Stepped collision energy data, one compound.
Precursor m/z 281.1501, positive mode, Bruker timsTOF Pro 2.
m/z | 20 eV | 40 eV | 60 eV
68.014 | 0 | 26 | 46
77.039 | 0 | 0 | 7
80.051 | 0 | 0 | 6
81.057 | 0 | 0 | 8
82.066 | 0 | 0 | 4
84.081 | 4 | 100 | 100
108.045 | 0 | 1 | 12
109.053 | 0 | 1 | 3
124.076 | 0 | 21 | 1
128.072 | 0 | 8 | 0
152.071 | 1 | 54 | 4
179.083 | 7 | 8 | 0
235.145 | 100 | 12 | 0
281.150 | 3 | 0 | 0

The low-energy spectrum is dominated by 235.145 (C13H19N2O2+), the high-energy spectrum by 84.081 (C5H10N+).
ADDUCT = [M+H]+
FRAGMENTS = 235.145 C13H19N2O2+; 152.071 C8H10NO2+; 124.076 C7H10NO+; 108.045 C6H6NO+; 84.081 C5H10N+; 68.014 C3H2NO+
FORMULA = C14H20N2O4
SMILES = C1CCN(C(=O)c2cc(C(C)CC)no2)C(C(=O)O)C1
